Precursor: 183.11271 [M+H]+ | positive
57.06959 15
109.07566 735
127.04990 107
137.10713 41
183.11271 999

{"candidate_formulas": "C9H14N2O2 (-0.5 ppm), C4H15ClN6 (+4.2 ppm)", "formula": "C9H14N2O2", "groups": "carboxylic acid, pyrazole", "smiles": "Cc1n[nH]c(C)c1CC(C)C(=O)O", "instrument": "Orbitrap ID-X", "collision_energy": "NCE 20%"}
